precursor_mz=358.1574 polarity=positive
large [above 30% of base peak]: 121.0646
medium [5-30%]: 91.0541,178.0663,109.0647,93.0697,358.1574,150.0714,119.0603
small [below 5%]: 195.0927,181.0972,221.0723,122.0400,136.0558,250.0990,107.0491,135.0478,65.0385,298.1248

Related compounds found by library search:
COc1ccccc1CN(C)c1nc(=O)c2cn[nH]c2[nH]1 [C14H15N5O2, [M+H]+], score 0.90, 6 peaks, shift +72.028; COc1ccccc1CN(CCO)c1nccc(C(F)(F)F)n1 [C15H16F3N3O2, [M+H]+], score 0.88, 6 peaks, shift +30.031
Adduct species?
[M+H]+
Formula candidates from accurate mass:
C13H26Cl2FN5O (+0.8 ppm), C13H28ClN3O4S (+3.4 ppm), C19H20FN3O3 (+3.5 ppm), C12H28N3O5PS (+3.9 ppm), C27H19N (-4.6 ppm); 35 CHNOPSFCl formulas within 5 ppm
What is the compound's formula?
C19H20FN3O3
Best-matching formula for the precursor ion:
C19H21FN3O3+
SMILES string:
COc1ccccc1CNC(=O)NC1CC(=O)N(c2cccc(F)c2)C1
Instrument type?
Orbitrap ID-X
CE:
stepped or merged NCE 15/20/60
